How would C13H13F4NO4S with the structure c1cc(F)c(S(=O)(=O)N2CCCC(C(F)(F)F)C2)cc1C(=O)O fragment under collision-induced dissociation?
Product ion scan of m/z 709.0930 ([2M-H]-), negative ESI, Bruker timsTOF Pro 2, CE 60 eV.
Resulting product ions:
- strong [30-100%]: 216.0310
- medium [5-30%]: 157.9842 / 246.0913
- weak [0-5%]: 110.0174
CCS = 237.5
